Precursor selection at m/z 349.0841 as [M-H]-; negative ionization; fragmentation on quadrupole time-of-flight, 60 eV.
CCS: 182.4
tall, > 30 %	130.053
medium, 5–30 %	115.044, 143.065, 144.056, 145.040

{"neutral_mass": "350.0901", "formula": "C17H16F2N2O2S", "fragments": "130.053 C8H6N2-", "smiles": "CCN(c1ccc2[nH]ccc2c1)S(=O)(=O)Cc1c(F)cccc1F"}
